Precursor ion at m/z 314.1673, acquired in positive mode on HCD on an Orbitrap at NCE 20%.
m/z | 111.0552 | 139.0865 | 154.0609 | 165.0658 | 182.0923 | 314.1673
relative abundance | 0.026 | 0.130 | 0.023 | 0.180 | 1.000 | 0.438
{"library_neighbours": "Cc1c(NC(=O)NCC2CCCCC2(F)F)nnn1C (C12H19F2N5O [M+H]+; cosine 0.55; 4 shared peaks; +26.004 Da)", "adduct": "[M+H]+", "formula": "C15H21F2N3O2", "groups": "urea; pyridine", "smiles": "CCOc1cccc(NC(=O)NC2(C)CCC(F)(F)CC2)n1"}
